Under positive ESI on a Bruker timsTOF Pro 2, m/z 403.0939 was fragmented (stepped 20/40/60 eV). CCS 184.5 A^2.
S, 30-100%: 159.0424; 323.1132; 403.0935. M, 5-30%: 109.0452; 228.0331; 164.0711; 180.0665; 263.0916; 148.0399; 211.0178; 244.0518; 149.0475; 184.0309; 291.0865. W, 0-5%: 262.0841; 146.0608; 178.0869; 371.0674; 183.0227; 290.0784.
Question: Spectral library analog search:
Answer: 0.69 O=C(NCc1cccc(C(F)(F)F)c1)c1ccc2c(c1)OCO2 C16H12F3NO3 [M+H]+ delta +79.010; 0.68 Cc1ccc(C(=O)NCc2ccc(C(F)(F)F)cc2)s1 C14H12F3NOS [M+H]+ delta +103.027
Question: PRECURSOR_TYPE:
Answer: [M+H]+
Question: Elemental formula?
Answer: C17H17F3N2O4S
Question: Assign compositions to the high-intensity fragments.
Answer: 262.0841 C15H11F3N+; 228.0331 C9H10NO4S+; 164.0711 C9H10NO2+; 159.0424 C8H6F3+; 109.0452 C7H6F+
Question: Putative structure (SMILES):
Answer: COC(=O)c1cc(S(N)(=O)=O)ccc1N(C)Cc1ccccc1C(F)(F)F
